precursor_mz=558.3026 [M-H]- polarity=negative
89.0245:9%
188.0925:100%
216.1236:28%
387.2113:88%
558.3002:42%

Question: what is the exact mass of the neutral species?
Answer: 559.3105
Question: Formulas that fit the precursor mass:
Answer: C26H45N3O10 (-1.1 ppm), C30H51ClFNOS2 (+2.5 ppm), C22H48Cl2FN9S (-2.8 ppm), C28H47FNO7P (+4.4 ppm), C22H49N5O7S2 (+4.5 ppm); 105 CHNOPSFCl formulas within 5 ppm
Question: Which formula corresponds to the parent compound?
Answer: C26H45N3O10
Question: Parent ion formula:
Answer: C26H44N3O10-
Question: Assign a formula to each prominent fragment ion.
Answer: 387.2113 C18H31N2O7-; 216.1236 C10H18NO4-; 188.0925 C8H14NO4-
Question: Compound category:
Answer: Peptidomimetics / Depsipeptides
Question: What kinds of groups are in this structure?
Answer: carboxylic acid, ester, amide, alcohol
Question: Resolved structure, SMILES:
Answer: CC(O)C(=O)NC(C(=O)OC(C(=O)NC(C(=O)OC(C)C(=O)NC(C(=O)O)C(C)C)C(C)C)C(C)C)C(C)C
Question: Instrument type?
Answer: Orbitrap ID-X
Question: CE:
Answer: NCE 20%
